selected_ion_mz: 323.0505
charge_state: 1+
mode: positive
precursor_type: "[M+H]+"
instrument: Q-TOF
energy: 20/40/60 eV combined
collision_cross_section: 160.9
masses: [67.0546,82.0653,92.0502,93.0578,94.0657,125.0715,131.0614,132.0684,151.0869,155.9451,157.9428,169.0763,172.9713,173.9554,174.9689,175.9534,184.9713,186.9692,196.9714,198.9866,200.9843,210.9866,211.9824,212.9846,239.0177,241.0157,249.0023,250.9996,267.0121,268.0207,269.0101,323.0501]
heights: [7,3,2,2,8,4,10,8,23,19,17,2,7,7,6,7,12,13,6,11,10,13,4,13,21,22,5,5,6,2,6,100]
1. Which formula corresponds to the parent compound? C13H15BrN4O
2. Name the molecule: 4-bromo-2-[3-(3-methyl-1,2,4-oxadiazol-5-yl)piperidin-1-yl]pyridine
3. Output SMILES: c1(C)noc(C2CCCN(c3cc(Br)ccn3)C2)n1
